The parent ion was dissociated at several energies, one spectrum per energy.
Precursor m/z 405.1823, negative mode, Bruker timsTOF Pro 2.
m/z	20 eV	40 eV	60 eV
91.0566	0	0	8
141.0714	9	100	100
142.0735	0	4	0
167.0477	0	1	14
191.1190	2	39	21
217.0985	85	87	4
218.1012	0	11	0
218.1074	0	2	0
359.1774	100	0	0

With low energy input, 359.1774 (C23H23N2O2-) is the prominent product ion; with high energy input, 141.0714 (C11H9-) is.
Adduct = [M+HCOO]-
Fragments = 359.1774 C23H23N2O2-, 217.0985 C12H13N2O2-, 191.1190 C11H15N2O-, 141.0714 C11H9-
Formula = C23H24N2O2
Smiles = O=C(CNC(=O)Cc1cccc2ccccc12)NCCCc1ccccc1
